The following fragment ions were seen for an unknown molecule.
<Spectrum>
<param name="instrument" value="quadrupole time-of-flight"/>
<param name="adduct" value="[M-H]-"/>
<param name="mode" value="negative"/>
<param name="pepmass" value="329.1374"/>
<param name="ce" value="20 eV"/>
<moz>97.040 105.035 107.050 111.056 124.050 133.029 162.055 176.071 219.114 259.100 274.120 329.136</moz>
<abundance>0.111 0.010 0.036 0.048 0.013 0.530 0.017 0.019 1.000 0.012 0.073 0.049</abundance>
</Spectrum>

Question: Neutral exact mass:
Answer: 330.1440
Question: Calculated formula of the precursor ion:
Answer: C15H17N6O3-
Question: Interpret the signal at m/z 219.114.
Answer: C12H15N2O2-
Question: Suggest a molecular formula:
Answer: C15H18N6O3
Question: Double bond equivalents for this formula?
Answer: 10
Question: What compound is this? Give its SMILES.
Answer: COc1ccccc1C(=O)N1CCN(C(=O)Cn2cnnn2)CC1
